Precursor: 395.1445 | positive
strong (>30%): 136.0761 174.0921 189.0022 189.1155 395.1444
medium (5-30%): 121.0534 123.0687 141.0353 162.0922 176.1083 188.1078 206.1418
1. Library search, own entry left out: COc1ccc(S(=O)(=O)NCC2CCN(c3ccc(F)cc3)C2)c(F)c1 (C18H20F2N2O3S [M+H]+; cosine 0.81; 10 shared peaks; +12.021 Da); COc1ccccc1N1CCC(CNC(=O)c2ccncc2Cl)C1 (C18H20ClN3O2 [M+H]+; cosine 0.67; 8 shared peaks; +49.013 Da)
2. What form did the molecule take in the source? [M+H]+
3. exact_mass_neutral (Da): 394.1363
4. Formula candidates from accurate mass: C13H27N6O2PS2 (-0.6 ppm), C20H27O4PS (+1.2 ppm), C19H23FN2O4S (+2.5 ppm), C14H27ClF3N2O3P (-7.0 ppm), C14H28ClFO9 (-8.5 ppm); 152 CHNOPSFCl formulas within 10 ppm
5. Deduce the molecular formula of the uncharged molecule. C19H23FN2O4S
6. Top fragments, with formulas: 206.1418 C12H18N2O+; 189.0022 C7H6FO3S+; 136.0761 C8H10NO+
7. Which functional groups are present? methoxy, aniline nitrogen, sulfonamide, benzene ring, pyrrolidine, aryl fluoride
8. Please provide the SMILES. Fc1cc(OC)ccc1S(=O)(=O)NCC1CCN(c2ccccc2OC)C1
9. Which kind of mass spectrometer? Bruker timsTOF Pro 2
10. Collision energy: 40 eV
11. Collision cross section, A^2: 193.3
